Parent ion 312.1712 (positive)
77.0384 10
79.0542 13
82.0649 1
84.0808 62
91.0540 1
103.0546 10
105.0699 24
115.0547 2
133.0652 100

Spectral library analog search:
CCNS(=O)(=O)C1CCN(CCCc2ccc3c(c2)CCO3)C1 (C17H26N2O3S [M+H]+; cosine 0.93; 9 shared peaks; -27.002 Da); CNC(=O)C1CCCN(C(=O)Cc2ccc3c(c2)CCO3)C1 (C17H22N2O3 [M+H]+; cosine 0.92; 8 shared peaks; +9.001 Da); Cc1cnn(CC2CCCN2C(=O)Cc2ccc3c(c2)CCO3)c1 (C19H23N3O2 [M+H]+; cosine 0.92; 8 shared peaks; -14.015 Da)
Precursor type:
[M+H]+
Top-ranked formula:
C18H21N3O2
Determine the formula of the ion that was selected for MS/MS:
C18H22N3O2+
What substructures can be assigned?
amide, benzene ring, piperidine, pyrazole
SMILES:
O=C(Cc1ccc2c(c1)CCO2)N1CCCC(n2cccn2)C1
MS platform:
Bruker timsTOF Pro 2
Energy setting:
60 eV
CCS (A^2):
169.3
